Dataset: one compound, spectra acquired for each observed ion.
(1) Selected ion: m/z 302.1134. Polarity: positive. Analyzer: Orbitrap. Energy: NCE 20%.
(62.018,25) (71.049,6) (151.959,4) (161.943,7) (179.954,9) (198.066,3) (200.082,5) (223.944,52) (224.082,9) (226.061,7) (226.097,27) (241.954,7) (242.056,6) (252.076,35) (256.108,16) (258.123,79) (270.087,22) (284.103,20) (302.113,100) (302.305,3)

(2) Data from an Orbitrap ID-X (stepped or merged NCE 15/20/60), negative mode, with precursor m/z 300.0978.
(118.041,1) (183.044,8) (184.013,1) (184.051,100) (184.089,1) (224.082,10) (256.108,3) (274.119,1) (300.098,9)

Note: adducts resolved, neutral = 301.1061 from 302.1134 as [M+H]+; 301.1051 from 300.0978 as [M-H]-.
Formula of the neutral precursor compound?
C15H15N3O4
Peak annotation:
from the [M+H]+ precursor, 284.103 C15H14N3O3+, 270.087 C14H12N3O3+, 258.123 C14H16N3O2+, 252.076 C14H10N3O2+, 226.097 C13H12N3O+
Identify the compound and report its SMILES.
COCCCn1c(C(=O)O)cc2c(=O)n3ccccc3nc21
